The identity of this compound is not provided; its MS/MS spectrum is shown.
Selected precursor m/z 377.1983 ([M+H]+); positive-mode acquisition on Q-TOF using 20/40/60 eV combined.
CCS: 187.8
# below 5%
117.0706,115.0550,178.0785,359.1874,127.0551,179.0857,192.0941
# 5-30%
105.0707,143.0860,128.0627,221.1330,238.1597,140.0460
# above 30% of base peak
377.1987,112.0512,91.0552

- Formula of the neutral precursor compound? C22H24N4O2
- In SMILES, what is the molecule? C1(C)C(c2ccccc2)c2ccccc2CCN1C(=O)Cn1ncn(C)c1=O
